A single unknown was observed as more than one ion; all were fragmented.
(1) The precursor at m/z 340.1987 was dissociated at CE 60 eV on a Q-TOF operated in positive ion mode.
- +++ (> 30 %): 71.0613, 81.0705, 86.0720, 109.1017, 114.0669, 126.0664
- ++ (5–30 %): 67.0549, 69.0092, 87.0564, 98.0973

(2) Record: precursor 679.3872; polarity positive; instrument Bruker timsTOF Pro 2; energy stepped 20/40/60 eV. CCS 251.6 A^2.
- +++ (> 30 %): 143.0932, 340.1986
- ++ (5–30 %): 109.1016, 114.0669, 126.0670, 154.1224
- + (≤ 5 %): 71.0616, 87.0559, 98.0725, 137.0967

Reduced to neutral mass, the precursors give 339.1914 from 340.1987 as [M+H]+; 339.1900 from 679.3872 as [2M+H]+.
1. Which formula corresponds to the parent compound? C15H25N5O4
2. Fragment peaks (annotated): from the [2M+H]+ precursor, 340.1986 C15H26N5O4+; 143.0932 C5H11N4O+; 126.0670 C5H8N3O+; 114.0669 C4H8N3O+; 109.1016 C8H13+
3. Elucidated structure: CC(NC(=O)NCc1nc(N(C)C)no1)C1CC(C(=O)O)C1(C)C
